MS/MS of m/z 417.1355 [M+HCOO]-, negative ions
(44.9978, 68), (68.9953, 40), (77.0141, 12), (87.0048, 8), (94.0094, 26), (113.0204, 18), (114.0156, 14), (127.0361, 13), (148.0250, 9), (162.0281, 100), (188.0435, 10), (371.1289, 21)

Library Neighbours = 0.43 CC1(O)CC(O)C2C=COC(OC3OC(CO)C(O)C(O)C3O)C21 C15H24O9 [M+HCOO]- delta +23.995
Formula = C17H17F5N4
Precursor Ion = C18H18F5N4O2-
Smiles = N(c1ccc(C(F)(F)F)nn1)C1CCN(Cc2ccc(F)c(F)c2)CC1
Instrument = Orbitrap ID-X
Collision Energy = NCE 60%
